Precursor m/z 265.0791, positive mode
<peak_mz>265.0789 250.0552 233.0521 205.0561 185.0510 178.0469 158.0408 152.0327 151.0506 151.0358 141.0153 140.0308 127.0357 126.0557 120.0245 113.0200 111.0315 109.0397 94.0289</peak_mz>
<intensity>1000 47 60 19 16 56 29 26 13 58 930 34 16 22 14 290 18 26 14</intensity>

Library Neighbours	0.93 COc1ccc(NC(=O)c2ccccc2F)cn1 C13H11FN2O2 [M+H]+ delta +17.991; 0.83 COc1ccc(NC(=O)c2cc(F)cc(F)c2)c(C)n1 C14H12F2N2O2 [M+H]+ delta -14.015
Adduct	[M+H]+
Candidate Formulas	C13H10F2N2O2 (+3.0 ppm), C10H14ClF5 (+5.3 ppm), C9H16ClF3O3 (-8.3 ppm); 29 CHNOPSFCl formulas within 10 ppm
Formula	C13H10F2N2O2
Precursor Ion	C13H11F2N2O2+
Fragments	233.0521 C12H7F2N2O+, 141.0153 C7H3F2O+, 113.0200 C6H3F2+
Smiles	c1cc(C(=O)Nc2ccc(OC)nc2)c(F)cc1F
Instrument	Bruker timsTOF Pro 2
Collision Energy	stepped 20/40/60 eV
Ccs	153.6
